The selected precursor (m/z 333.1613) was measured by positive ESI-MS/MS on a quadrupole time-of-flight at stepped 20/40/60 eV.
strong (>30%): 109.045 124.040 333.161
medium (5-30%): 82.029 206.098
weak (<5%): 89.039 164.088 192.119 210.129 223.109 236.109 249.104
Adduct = [M+H]+
Neutral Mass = 332.1536
Candidate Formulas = C18H21FN2O3 (+1.2 ppm), C17H26ClFO3 (-4.3 ppm), C10H20N8O5 (-4.9 ppm), C8H25ClN8O2S (+9.2 ppm); 51 CHNOPSFCl formulas within 10 ppm
Formula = C18H21FN2O3
Diagnostic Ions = 109.045 = fluorobenzyl
Rdbe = 9
Smiles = c1(C)noc(C)c1C(=O)N(Cc1cccc(F)c1)CC1CCCO1
